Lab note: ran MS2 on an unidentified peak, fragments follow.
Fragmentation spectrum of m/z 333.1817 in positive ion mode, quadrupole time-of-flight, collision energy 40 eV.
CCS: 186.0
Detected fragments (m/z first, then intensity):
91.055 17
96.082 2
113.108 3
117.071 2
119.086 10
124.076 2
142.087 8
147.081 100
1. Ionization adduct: [M+H]+
2. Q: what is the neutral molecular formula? C18H24N2O4
3. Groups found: carboxylic acid; amide; lactam; benzene ring
4. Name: 2-[2-oxo-3-(4-propylbenzamido)azepan-1-yl]acetic acid
5. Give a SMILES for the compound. CCCc1ccc(C(=O)NC2CCCCN(CC(=O)O)C2=O)cc1
